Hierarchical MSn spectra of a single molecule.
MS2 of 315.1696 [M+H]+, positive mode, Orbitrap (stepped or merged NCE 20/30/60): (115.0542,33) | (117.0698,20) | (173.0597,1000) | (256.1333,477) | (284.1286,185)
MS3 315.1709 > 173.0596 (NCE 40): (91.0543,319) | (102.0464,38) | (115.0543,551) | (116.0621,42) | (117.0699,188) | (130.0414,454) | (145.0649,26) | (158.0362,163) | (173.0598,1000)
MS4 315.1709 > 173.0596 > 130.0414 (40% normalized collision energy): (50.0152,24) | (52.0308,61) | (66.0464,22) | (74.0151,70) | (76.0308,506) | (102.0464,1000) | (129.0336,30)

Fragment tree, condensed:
C18H23N2O3+ -(C7H14N2O)-> C11H9O2+ -(C2H3O)-> C9H6O+
1. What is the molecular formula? C18H22N2O3
2. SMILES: N(C)C(=O)C1CCCCN1C(=O)c1coc2ccc(CC)cc12
